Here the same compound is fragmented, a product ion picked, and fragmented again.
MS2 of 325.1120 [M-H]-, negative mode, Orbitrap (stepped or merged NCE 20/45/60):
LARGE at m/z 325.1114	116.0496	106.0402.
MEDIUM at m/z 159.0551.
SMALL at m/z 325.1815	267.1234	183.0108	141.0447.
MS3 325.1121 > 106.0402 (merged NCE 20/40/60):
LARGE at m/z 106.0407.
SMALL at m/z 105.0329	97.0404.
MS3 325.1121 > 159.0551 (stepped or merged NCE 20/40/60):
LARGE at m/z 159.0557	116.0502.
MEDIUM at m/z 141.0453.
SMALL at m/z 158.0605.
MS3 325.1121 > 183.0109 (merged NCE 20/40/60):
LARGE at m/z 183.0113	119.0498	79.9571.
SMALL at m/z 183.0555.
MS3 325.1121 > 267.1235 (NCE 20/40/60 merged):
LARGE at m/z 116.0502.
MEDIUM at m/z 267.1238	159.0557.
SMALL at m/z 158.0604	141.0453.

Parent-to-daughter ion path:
C17H17N4OS- -(C8H10N2S)-> C9H7N2O-
C17H17N4OS- -(C2H2S)-> C15H15N4O-
1. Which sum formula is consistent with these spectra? C17H18N4OS
2. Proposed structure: O=C(NC1CCN(c2nccs2)CC1)c1ccc2cc[nH]c2c1
